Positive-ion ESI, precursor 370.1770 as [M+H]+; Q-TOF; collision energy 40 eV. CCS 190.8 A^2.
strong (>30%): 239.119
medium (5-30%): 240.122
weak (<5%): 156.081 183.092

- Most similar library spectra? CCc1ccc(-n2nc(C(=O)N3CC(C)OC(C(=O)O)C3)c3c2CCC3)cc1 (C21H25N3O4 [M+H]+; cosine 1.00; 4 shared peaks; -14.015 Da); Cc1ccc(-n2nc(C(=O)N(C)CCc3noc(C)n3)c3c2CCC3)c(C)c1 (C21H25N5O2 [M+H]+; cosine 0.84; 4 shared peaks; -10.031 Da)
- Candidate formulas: C20H23N3O4 (+2.3 ppm), C12H25ClF5N5 (-5.8 ppm), C15H29F2N3OS2 (-6.2 ppm), C14H32N3O2PS2 (+6.4 ppm), C18H22F3N3O2 (+9.0 ppm); 64 CHNOPSFCl formulas within 10 ppm
- Give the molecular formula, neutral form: C20H23N3O4
- Predicted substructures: carboxylic acid, amide, benzene ring, morpholine, pyrazole
- Give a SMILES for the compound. CCc1ccc(-n2nc(C(=O)N3CCOC(C(=O)O)C3)c3c2CCC3)cc1
